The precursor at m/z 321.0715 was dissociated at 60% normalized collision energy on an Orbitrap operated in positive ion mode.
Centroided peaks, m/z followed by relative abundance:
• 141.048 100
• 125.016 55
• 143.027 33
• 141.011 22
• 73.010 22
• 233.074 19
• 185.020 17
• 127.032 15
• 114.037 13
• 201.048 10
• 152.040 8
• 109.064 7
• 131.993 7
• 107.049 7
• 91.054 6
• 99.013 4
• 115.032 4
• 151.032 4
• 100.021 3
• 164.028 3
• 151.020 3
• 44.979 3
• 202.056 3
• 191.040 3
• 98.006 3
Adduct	[M+H]+
Formula	C15H16N2O2S2
Name	2-(2-methoxyphenyl)-5-methyl-3-(5-methyl-1,3-thiazol-2-yl)-1,3-thiazolidin-4-one
Smiles	COc1ccccc1C1SC(C)C(=O)N1c1ncc(C)s1
